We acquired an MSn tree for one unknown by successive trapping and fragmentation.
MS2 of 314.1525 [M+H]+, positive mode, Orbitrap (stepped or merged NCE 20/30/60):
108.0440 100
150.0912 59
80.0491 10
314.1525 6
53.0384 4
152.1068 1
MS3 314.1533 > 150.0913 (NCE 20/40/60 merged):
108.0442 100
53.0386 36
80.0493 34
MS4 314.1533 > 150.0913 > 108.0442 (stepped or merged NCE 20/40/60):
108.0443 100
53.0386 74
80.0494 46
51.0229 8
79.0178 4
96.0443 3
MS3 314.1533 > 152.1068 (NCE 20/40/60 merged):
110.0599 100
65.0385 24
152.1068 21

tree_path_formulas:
C14H24N3O3S+ -(C5H12N2O2S)-> C9H12NO+ -(C3H6)-> C6H6NO+
C14H24N3O3S+ -(C5H10N2O2S)-> C9H14NO+
Which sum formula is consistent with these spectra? C14H23N3O3S. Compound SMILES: CCCOc1ccc(CN2CCC(NS(C)(=O)=O)C2)cn1. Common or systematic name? N-{1-[(6-PROPOXYPYRIDIN-3-YL)METHYL]PYRROLIDIN-3-YL}METHANESULFONAMIDE.
